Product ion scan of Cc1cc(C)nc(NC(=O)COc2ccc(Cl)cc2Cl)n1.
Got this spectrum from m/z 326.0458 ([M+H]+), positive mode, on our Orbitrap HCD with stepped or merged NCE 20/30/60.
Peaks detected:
medium, 5-30%: [96.0684, 124.0868, 136.0872, 164.0819]
large, 30-100%: [123.0793, 165.0897, 326.0461]
